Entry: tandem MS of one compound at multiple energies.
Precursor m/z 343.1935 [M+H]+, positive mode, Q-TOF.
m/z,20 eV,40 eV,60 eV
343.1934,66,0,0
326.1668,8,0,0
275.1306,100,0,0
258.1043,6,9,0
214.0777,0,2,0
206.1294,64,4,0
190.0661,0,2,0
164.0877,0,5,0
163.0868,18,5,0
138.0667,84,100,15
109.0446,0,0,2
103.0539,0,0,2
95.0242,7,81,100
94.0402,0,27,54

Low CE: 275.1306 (C14H16FN4O+) most intense. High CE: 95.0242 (C4H3N2O+) most intense.
- Dominant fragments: 275.1306 C14H16FN4O+; 206.1294 C11H16N3O+; 163.0868 C9H11N2O+; 138.0667 C6H8N3O+; 95.0242 C4H3N2O+; 94.0402 C4H4N3+
- Top-ranked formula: C19H23FN4O
- Structural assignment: C1CCCC1n1nccc1C(=O)N1CCNCC1c1cccc(F)c1
